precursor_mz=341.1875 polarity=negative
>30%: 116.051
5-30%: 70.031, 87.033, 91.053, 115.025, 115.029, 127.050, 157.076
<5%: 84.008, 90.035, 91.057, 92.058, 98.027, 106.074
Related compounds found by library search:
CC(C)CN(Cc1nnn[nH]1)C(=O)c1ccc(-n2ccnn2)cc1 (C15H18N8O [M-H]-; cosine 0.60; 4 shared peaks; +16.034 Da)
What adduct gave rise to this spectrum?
[M-H]-
Monoisotopic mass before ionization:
342.1943
Which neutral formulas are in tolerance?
C11H28FN6O3P (+0.9 ppm), C20H26N2O3 (+1.3 ppm), C18H31O4P (-3.6 ppm), C13H31FN4OS2 (+7.1 ppm); 38 CHNOPSFCl formulas within 10 ppm
Provide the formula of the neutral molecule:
C20H26N2O3
Moieties:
alcohol; methoxy; urea; benzene ring
Structure, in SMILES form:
COCC(O)CNC(=O)NC(c1ccccc1C)c1ccccc1C
Which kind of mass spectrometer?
Bruker timsTOF Pro 2
Which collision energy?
60 eV
CCS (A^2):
186.9
